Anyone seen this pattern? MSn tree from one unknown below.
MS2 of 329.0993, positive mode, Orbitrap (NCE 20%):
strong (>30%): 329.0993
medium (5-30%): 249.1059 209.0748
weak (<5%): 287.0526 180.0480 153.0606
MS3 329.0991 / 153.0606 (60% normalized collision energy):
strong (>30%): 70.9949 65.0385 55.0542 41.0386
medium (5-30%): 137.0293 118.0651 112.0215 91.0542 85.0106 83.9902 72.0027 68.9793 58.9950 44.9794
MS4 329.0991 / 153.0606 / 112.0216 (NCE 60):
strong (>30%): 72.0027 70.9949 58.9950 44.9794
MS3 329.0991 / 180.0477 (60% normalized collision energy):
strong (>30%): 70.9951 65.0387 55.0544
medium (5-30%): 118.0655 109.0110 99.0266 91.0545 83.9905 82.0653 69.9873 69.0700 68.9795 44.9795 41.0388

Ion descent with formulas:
C14H21N2O3S2+, minus C6H10NO3S gives C8H11NS+, minus C3H5 gives C5H6NS+
C14H21N2O3S2+, minus C5H11NO2S gives C9H10NOS+
What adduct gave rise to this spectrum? [M+H]+
Composition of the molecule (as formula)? C14H20N2O3S2
SMILES: Cc1nc(CC2CC2)sc1C(=O)N1CCC(S(C)(=O)=O)C1
